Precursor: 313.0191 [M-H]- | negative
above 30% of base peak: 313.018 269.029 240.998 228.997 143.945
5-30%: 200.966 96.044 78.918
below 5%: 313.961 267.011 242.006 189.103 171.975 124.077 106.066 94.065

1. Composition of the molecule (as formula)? C12H15BrN2O3
2. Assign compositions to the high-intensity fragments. 269.029 C11H14BrN2O-, 240.998 C9H10BrN2O-, 143.945 C4H3BrN-
3. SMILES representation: CCn1cc(Br)cc1C(=O)N(CC(=O)O)C1CC1
4. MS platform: Bruker timsTOF Pro 2
5. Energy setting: 20 eV
6. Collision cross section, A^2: 249.1
